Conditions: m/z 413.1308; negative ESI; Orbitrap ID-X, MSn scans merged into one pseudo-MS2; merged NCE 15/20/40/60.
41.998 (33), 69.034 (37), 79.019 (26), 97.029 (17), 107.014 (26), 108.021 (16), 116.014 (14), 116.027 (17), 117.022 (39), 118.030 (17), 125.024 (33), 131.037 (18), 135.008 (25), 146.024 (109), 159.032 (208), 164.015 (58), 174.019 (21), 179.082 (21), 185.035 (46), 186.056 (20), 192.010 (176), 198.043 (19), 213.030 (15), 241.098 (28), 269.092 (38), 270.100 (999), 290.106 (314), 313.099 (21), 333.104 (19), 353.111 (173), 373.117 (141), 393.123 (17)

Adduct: [M-H]-
Neutral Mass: 414.1378
Formula: C17H20F6N2O3
Precursor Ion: C17H19F6N2O3-
Fragments: 373.117 C17H17F4N2O3-; 353.111 C17H16F3N2O3-; 69.034 C4H5O-; 41.998 CNO-
Class: Benzoic acids and derivatives
Name: flecainide
Smiles: O=C(NCC1CCCCN1)c1cc(OCC(F)(F)F)ccc1OCC(F)(F)F
